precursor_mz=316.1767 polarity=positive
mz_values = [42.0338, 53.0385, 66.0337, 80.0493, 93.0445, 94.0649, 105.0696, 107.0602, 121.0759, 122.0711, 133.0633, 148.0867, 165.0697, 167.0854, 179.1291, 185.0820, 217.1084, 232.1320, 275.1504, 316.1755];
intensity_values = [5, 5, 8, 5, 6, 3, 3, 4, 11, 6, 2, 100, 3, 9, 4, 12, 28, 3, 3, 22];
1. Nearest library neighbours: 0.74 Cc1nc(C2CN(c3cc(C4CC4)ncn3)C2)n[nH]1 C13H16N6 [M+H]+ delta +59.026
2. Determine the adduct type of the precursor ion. [M+H]+
3. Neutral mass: 315.1695
4. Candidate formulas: C12H26FNO7 (+0.3 ppm), C16H21N5O2 (-0.3 ppm), C11H21F4N5O (+3.8 ppm), C15H25NO6 (+3.9 ppm); 12 CHNOPSFCl formulas within 5 ppm
5. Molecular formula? C16H21N5O2
6. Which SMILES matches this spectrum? Cc1ccc(N2CC(N(C)C(=O)Cc3c(C)noc3C)C2)nn1
7. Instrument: Orbitrap ID-X, MSn scans merged into one pseudo-MS2
8. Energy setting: stepped or merged NCE 20/30/40/45/60
